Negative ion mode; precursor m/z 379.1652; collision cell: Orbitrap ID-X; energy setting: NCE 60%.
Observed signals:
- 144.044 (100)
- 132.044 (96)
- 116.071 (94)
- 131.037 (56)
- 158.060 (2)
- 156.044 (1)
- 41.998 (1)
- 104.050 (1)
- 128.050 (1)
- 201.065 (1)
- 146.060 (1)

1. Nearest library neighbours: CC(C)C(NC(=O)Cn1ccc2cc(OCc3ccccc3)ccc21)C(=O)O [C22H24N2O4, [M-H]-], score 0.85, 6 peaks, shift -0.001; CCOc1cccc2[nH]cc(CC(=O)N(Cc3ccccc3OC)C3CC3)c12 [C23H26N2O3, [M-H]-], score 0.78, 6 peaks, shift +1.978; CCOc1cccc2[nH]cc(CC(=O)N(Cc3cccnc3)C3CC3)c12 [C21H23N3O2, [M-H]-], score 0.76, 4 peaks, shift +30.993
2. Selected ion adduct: [M-H]-
3. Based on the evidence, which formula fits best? C22H24N2O4
4. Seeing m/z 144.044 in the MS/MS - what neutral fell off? C13H17NO3
5. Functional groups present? carboxylic acid; amide; benzene ring; indole
6. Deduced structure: CC(C)C(NC(=O)Cn1ccc2ccc(OCc3ccccc3)cc21)C(=O)O
